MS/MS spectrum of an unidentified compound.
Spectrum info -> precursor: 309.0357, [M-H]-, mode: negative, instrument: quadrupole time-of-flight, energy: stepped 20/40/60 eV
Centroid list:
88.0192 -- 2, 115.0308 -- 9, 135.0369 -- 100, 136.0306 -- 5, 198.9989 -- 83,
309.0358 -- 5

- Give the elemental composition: C13H11FN2O4S
- Identify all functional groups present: carboxylic acid; nitrile; sulfonamide; benzene ring; aryl fluoride
- Inferred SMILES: C1=CC(C(=O)O)CC1NS(=O)(=O)c1ccc(C#N)c(F)c1
